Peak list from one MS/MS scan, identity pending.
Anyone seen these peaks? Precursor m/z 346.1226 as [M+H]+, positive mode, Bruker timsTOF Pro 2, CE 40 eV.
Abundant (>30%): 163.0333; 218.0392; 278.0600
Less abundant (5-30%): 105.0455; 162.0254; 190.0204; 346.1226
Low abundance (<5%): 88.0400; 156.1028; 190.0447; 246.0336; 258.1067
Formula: C17H19N3O3S
Smiles: COC(=O)CN(C(=O)c1cnc(-c2ccncc2)s1)C1CCCC1
